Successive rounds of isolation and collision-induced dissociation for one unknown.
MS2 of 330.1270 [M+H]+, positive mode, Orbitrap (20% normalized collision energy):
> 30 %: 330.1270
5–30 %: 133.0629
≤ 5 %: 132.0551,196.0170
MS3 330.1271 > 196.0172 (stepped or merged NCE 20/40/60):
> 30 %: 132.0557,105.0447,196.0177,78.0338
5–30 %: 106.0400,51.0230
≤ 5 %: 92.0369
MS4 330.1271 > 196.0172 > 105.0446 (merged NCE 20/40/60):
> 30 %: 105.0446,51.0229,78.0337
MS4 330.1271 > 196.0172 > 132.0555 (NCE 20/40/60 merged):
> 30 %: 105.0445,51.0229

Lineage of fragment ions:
C17H20N3O2S+ -(C10H14)-> C7H6N3O2S+ -(O2S)-> C7H6N3+
Composition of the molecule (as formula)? C17H19N3O2S
SMILES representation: Cc1cc(C)c(C)c(S(=O)(=O)Nc2ccn3nccc3c2)c1C
